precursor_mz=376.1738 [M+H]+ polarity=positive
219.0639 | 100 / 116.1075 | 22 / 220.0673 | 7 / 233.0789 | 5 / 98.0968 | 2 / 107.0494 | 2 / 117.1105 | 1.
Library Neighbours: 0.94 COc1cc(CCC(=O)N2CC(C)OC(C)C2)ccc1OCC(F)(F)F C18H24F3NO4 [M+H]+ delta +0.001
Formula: C18H24F3NO4
Smiles: COc1cc(CCC(=O)N2CC(C)OCC2C)ccc1OCC(F)(F)F
Instrument: Bruker timsTOF Pro 2
Collision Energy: 40 eV
Ccs: 187.2
